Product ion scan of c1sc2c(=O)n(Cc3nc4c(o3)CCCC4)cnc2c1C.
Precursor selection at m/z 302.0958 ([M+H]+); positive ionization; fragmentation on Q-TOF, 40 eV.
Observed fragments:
**big peaks, over 30%** 136.076 [C8H10NO+]
**mid-size peaks, 5 to 30%** 81.071 / 94.066 [C6H8N+] / 108.081 [C7H10N+] / 167.028 [C7H7N2OS+]
**small peaks, up to 5%** 67.055 / 79.055 / 80.050 [C5H6N+] / 91.055 / 93.058 [C6H7N+]
CCS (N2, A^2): 171.2
